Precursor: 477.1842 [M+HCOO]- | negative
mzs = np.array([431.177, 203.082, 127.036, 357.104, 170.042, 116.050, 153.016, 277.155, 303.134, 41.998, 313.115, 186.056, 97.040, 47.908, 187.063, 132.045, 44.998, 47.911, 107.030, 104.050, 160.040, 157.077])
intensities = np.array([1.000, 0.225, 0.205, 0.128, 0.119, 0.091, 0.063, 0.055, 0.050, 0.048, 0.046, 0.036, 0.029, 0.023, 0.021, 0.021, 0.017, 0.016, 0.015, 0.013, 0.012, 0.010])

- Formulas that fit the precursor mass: C23H26F2N2O4 (-0.2 ppm), C14H28F3N6O4P (-0.4 ppm), C19H33N2O5PS (+2.8 ppm), C18H35ClF2N2OS2 (+2.9 ppm), C16H32O13 (+3.9 ppm); 87 CHNOPSFCl formulas within 5 ppm
- Suggest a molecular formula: C23H26F2N2O4
- For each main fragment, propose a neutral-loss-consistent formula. 431.177 C23H25F2N2O4-, 203.082 C11H11N2O2-, 170.042 C8H6F2NO-
- What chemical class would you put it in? Amino acids, peptides, and analogues
- What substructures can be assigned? ester; amide; benzene ring; aryl fluoride
- Structure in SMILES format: CC(NC(=O)Cc1cc(F)cc(F)c1)C(=O)NC(C(=O)OC(C)(C)C)c1ccccc1
- Structure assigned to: dapt
- Instrument: Orbitrap ID-X
- Which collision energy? NCE 15/20/60 merged
